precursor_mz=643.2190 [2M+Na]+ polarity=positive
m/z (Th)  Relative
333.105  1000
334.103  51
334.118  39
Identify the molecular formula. C13H13F3N6
Which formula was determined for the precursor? C26H26F6N12Na+
Instrument: Bruker timsTOF Pro 2
Energy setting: 20 eV
CCS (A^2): 256.7
